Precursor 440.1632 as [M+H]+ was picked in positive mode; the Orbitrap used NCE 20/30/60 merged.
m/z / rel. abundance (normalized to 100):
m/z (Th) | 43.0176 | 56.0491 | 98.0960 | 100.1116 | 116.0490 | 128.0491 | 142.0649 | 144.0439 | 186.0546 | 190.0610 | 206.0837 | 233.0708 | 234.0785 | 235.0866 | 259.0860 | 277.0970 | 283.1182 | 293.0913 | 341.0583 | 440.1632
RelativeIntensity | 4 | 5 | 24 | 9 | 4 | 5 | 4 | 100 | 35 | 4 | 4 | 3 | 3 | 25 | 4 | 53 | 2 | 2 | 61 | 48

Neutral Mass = 439.1566
Precursor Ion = C23H26N3O4S+
Fragments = 341.0583 C17H13N2O4S+, 277.0970 C17H13N2O2+, 235.0866 C15H11N2O+, 100.1116 C6H14N+, 98.0960 C6H12N+
Formula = C23H25N3O4S
Rdbe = 13
Groups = amide; sulfonamide; benzene ring; piperidine
Smiles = Cc1onc(-c2ccccc2)c1C(=O)Nc1ccc(S(=O)(=O)N2CCC(C)CC2)cc1
